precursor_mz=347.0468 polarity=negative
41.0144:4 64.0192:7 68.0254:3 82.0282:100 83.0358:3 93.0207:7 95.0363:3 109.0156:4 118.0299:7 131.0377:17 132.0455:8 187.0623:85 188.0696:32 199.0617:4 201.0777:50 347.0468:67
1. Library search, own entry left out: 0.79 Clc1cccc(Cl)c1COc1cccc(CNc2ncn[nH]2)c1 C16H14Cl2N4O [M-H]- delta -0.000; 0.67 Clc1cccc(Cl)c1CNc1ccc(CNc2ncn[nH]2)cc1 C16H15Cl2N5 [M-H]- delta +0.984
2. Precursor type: [M-H]-
3. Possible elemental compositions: C8H18Cl2N6O3S (+0.8 ppm), C16H14Cl2N4O (-1.1 ppm), C14H12F4N2O2S (-4.3 ppm); 66 CHNOPSFCl formulas within 5 ppm
4. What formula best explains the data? C16H14Cl2N4O
5. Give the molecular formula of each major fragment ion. 201.0777 C10H9N4O-; 187.0623 C9H7N4O-; 82.0282 C2H2N4-
6. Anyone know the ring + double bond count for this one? 11
7. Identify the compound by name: N-{3-[(2,4-dichlorobenzyl)oxy]benzyl}-1H-1,2,4-triazol-3-amine
8. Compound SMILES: Clc1ccc(COc2cccc(CNc3ncn[nH]3)c2)c(Cl)c1
9. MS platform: Orbitrap ID-X, MSn scans merged into one pseudo-MS2
10. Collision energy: NCE 20/30/40/60 merged
